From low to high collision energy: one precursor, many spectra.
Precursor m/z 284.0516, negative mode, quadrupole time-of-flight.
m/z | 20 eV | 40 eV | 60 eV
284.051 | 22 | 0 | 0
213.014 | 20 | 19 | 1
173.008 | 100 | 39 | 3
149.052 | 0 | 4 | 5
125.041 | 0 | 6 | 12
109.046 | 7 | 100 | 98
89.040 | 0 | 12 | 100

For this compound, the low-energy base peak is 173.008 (C7H6FO2S-) and the high-energy base peak is 89.040 (C7H5-).
Which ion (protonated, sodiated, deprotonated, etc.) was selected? [M-H]-
Peak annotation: 173.008 C7H6FO2S-, 109.046 C7H6F-, 89.040 C7H5-
Proposed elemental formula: C11H12FN3O3S
Identify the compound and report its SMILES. CCc1nc(NS(=O)(=O)c2cc(C)cc(F)c2)no1
